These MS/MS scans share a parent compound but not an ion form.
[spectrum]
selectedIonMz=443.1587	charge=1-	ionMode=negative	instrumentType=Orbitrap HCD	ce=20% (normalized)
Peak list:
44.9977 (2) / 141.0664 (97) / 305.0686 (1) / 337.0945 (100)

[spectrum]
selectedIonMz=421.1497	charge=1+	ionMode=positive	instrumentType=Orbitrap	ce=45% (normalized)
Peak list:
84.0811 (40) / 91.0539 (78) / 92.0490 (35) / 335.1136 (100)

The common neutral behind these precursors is 398.1605 from 443.1587 as [M+HCOO]-; 398.1605 from 421.1497 as [M+Na]+.
- What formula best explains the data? C19H27ClN2O5
- Top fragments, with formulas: from the [M+HCOO]- precursor, 337.0945 C16H18ClN2O4-, 141.0664 C6H9N2O2-
- Can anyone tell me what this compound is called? (S,S)-Valifenalate
- Can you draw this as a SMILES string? COC(=O)CC(NC(=O)C(NC(=O)OC(C)C)C(C)C)c1ccc(Cl)cc1
